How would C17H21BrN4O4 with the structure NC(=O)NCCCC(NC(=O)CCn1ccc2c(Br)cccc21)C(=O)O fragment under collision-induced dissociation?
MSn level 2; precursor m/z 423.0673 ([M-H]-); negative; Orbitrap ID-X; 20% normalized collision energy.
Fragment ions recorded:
BIG PEAKS, over 30%	185.0916 [C8H13N2O3-]; 193.9596 [C8H5BrN-]; 228.0972 [C9H14N3O4-]; 380.0594 [C16H19BrN3O3-]
MID-SIZE PEAKS, 5 to 30%	131.0816 [C5H11N2O2-]; 174.0871 [C6H12N3O3-]; 211.0710 [C9H11N2O4-]; 423.0649 [C17H20BrN4O4-]
